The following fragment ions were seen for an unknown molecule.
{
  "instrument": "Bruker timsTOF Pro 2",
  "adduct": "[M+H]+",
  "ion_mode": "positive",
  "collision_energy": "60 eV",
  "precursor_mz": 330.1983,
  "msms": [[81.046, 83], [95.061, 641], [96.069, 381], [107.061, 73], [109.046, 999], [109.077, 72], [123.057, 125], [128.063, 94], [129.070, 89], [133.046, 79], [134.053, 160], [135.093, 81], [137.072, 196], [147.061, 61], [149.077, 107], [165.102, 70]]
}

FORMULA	C19H24FN3O
GROUPS	secondary amine, benzene ring, imidazole, aryl fluoride
SMILES	Cn1ccnc1C1OCCCC1NC1CC(c2ccc(F)cc2)C1
NAME	(2S,3S)-N-[3-(4-fluorophenyl)cyclobutyl]-2-(1-methyl-1H-imidazol-2-yl)oxan-3-amine
